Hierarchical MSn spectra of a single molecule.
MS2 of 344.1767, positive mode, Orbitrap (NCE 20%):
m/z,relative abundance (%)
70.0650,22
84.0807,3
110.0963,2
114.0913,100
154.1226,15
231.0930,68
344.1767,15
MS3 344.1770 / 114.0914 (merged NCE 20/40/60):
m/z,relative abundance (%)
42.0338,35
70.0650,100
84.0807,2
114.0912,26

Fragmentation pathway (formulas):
C19H23FN3O2+, minus C13H11FN2O gives C6H12NO+
{"adduct": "[M+H]+", "formula": "C19H22FN3O2", "smiles": "O=C(NCC1CCN1C1CCOCC1)c1cc(F)c2ncccc2c1"}
